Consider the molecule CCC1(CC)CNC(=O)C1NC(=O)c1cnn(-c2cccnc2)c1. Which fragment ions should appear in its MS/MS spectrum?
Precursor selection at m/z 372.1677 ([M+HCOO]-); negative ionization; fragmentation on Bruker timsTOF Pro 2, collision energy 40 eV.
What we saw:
> 30 % at m/z 144.057 [C8H6N3-].
5–30 % at m/z 181.098 [C9H13N2O2-] 326.162 [C17H20N5O2-] 153.103 [C8H13N2O-] 256.146 [C15H18N3O-] 117.046 93.045.
≤ 5 % at m/z 96.081 [C6H10N-] 189.103 [C11H13N2O-].
CCS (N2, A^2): 263.0
